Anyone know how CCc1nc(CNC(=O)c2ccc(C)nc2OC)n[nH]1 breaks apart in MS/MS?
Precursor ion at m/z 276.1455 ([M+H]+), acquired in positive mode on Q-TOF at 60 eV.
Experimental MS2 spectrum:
LARGE, over 30%: 92.0501 [C6H6N+]
MEDIUM, 5 to 30%: 65.0394; 79.0420 [C5H5N+]; 94.0658 [C6H8N+]; 107.0370 [C4H3N4+]; 120.0450 [C7H6NO+]; 150.0555 [C8H8NO2+]
SMALL, up to 5%: 77.0392 [C6H5+]; 78.0346 [C5H4N+]; 106.0295 [C6H4NO+]; 122.0610 [C7H8NO+]
Ion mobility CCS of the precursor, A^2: 169.1
